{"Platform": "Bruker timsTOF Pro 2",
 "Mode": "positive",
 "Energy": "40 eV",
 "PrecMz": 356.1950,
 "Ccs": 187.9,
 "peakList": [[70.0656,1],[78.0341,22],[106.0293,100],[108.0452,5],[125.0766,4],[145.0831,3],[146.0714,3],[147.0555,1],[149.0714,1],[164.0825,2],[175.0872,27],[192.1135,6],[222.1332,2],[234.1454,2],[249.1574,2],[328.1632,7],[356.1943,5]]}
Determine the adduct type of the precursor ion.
[M+H]+
Which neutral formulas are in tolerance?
C14H30ClN3O5 (+0.9 ppm), C18H24F3N3O (+1.6 ppm), C17H29ClF3NO (-3.5 ppm), C17H32ClF2NS (-9.8 ppm), C18H30NO4P (-9.9 ppm); 43 CHNOPSFCl formulas within 10 ppm
Elemental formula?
C18H24F3N3O
Major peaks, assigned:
175.0872 C10H11N2O+; 106.0293 C6H4NO+; 78.0341 C5H4N+
Report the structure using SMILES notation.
O=C(c1cccnc1)N1CCC(NCC2CCC(C(F)(F)F)CC2)C1
So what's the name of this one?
1-(pyridine-3-carbonyl)-N-{[4-(trifluoromethyl)cyclohexyl]methyl}pyrrolidin-3-amine
